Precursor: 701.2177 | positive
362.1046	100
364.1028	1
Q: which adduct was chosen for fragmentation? [2M+Na]+
Determine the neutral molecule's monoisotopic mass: 339.1140
Suggest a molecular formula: C16H21NO5S
Which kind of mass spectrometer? Bruker timsTOF Pro 2
Collision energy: 40 eV
CCS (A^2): 263.1
